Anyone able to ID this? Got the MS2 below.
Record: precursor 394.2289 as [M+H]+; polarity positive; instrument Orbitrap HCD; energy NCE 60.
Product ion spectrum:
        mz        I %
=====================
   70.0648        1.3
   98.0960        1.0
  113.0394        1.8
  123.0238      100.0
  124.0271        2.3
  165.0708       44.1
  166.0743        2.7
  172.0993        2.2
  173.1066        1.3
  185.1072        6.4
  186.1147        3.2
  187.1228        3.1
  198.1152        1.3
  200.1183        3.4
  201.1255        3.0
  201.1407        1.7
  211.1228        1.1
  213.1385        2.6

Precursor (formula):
C24H29FN3O+
Identify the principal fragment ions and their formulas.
200.1183 C12H14N3+, 186.1147 C12H14N2+, 185.1072 C12H13N2+, 165.0708 C10H10FO+, 123.0238 C7H4FO+
What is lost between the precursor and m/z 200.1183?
C12H15FO
Q: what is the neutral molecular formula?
C24H28FN3O
Molecule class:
Organooxygen compounds / Carbonyl compounds
Identity:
lumateperone
Structure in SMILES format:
CN1CCN2c3c(cccc31)C1CN(CCCC(=O)c3ccc(F)cc3)CCC12
